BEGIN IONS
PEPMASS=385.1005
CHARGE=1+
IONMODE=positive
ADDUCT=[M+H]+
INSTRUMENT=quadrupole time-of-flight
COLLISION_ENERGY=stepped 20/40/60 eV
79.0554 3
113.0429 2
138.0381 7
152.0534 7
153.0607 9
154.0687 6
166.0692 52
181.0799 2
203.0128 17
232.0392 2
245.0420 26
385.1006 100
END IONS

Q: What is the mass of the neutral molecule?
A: 384.0926
Q: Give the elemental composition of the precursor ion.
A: C15H21N4O4S2+
Q: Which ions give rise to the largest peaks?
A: 245.0420 C9H13N2O2S2+; 166.0692 C9H12NS+; 152.0534 C8H10NS+
Q: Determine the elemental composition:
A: C15H20N4O4S2
Q: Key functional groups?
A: sulfonamide, thiazole, pyrimidine
Q: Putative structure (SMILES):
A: Cn1cc(S(=O)(=O)NCCc2nc3c(s2)CCCC3)c(=O)n(C)c1=O
